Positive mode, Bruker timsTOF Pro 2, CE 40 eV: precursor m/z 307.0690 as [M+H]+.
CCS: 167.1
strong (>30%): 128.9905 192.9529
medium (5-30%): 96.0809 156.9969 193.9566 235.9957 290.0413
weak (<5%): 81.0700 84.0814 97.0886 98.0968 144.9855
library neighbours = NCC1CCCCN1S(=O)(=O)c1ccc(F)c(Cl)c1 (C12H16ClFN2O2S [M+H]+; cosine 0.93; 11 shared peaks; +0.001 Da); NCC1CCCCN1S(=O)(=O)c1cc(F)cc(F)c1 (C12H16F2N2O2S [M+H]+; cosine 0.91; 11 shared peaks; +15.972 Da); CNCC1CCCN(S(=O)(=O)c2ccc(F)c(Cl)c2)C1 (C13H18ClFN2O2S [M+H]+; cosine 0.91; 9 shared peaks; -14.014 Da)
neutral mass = 306.0605
formula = C12H16ClFN2O2S
diagnostic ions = 84.0814 = tetrahydropyridinium (piperidine type)
smiles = NCC1CCCCN1S(=O)(=O)c1cccc(Cl)c1F
